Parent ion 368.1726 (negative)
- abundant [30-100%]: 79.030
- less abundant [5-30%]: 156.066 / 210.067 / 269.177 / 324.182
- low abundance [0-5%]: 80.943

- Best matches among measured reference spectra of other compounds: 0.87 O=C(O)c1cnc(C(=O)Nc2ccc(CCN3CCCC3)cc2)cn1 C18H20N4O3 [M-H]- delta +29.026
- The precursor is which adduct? [M-H]-
- Which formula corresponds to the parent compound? C19H23N5O3
- What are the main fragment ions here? 324.182 C18H22N5O-, 210.067 C12H8N3O-, 79.030 C4H3N2-
- What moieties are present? carboxylic acid; amide; tertiary amine; benzene ring; piperazine
- Structure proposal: c1(C(=O)Nc2ccc(CN3CCN(CC)CC3)cc2)cnc(C(=O)O)cn1
- What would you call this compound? 5-({4-[(4-ethylpiperazin-1-yl)methyl]phenyl}carbamoyl)pyrazine-2-carboxylic acid
- Instrument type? Bruker timsTOF Pro 2
- Energy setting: 40 eV
- CCS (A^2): 223.5
